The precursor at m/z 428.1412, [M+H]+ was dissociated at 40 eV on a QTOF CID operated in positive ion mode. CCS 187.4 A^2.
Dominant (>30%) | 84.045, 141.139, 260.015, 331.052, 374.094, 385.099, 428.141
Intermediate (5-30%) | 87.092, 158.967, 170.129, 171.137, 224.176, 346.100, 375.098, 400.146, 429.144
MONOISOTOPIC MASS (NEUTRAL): 427.1333
Precursor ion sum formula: C19H27ClN3O4S+
Fragment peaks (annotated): 374.094 C15H21ClN3O4S+, 331.052 C13H16ClN2O4S+, 260.015 C10H11ClNO3S+, 141.139 C8H17N2+, 84.045 C4H6NO+
Peak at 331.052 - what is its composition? C13H16ClN2O4S+
Neutral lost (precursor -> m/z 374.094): C4H6
From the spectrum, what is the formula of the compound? C19H26ClN3O4S
How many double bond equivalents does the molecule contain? 8
Annotated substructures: amide; tertiary amine; sulfonamide; benzene ring; piperazine; morpholine; aryl chloride
What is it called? 4-(2-chlorobenzenesulfonyl)-2-(4-cyclobutylpiperazine-1-carbonyl)morpholine
Output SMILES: O=C(C1CN(S(=O)(=O)c2ccccc2Cl)CCO1)N1CCN(C2CCC2)CC1
